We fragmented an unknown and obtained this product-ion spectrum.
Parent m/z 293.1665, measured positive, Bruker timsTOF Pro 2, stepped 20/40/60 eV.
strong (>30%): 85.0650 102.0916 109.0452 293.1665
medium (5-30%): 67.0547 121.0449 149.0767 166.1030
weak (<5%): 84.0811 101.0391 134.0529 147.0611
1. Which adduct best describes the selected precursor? [M+H]+
2. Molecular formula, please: C16H21FN2O2
3. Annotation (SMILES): O=C(NCC1(c2cccc(F)c2)CC1)NC1CCCOC1
